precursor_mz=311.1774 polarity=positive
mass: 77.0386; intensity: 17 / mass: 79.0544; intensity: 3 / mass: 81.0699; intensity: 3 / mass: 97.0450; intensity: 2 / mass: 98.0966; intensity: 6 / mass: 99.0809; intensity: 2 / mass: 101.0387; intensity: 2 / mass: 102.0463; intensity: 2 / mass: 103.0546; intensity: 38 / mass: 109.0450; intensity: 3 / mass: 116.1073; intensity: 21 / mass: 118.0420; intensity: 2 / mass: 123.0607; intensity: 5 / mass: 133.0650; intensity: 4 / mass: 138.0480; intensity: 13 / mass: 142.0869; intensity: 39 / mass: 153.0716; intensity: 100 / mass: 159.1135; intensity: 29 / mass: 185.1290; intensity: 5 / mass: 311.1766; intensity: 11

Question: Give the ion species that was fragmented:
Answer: [M+H]+
Question: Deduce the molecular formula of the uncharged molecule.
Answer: C16H23FN2O3
Question: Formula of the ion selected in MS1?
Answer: C16H24FN2O3+
Question: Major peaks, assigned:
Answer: 159.1135 C7H15N2O2+; 153.0716 C9H10FO+; 142.0869 C7H12NO2+; 116.1073 C6H14NO+; 103.0546 C8H7+
Question: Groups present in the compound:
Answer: alcohol; methoxy; urea; benzene ring; piperidine; aryl fluoride
Question: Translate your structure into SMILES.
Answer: COc1cccc(F)c1C(C)NC(=O)N1CCC(CO)CC1
Question: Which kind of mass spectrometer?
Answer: Bruker timsTOF Pro 2
Question: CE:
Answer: 20/40/60 eV combined
Question: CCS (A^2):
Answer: 173.0
